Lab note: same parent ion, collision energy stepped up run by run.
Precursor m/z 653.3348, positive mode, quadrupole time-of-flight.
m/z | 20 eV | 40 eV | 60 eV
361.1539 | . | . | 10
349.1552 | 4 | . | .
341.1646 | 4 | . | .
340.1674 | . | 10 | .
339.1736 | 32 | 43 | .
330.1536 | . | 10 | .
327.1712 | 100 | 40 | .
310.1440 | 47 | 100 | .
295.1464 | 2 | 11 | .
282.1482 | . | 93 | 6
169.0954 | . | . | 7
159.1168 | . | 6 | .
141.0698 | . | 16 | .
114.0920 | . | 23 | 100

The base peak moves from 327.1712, C19H23N2O3+, at the lowest energy to 114.0920, C6H12NO+, at the highest.
{"adduct": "[2M+H]+", "formula": "C19H22N2O3", "smiles": "COCC1(C(N)=O)CCCN1C(=O)Cc1cccc2ccccc12", "name": "2-(methoxymethyl)-1-[2-(naphthalen-1-yl)acetyl]pyrrolidine-2-carboxamide"}
